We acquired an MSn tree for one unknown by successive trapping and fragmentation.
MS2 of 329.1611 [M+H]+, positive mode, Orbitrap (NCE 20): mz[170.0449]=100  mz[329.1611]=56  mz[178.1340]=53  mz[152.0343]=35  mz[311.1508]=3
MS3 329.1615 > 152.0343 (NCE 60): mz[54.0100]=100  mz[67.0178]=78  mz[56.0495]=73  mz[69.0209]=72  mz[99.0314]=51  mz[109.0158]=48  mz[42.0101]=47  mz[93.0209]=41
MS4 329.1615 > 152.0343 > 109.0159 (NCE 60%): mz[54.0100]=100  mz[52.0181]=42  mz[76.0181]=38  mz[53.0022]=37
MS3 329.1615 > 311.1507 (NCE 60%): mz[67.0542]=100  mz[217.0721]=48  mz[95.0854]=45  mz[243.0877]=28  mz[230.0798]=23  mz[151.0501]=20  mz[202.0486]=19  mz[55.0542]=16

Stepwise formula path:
C17H21N4O3+ -(C10H15N3)-> C7H6NO3+ -(C2H3O)-> C5H3NO2+
C17H21N4O3+ -(H2O)-> C17H19N4O2+
{"formula": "C17H20N4O3", "smiles": "COc1cc[nH]c(=O)c1C(=O)Nc1cc(C2CC3CCC2C3)[nH]n1"}
